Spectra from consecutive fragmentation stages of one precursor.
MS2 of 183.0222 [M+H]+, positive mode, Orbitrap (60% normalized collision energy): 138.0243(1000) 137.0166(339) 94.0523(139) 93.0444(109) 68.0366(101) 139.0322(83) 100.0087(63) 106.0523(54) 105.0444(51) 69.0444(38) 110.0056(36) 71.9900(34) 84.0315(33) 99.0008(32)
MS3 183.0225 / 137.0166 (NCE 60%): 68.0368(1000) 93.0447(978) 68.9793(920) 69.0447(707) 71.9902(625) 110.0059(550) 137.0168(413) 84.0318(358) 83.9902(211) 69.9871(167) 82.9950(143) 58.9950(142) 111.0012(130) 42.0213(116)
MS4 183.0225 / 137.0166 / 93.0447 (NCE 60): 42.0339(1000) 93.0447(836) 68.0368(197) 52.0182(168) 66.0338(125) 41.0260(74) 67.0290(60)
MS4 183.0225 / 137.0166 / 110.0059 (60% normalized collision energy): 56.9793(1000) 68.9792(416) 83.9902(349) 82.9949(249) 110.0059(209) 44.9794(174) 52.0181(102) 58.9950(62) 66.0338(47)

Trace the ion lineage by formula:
C7H7N2O2S+, minus CH2O2 gives C6H5N2S+, minus CS gives C5H5N2+
C7H7N2O2S+, minus CH2O2 gives C6H5N2S+, minus CHN gives C5H4NS+
FORMULA: C7H6N2O2S
SMILES: O=C(O)Cc1csc2nccn12
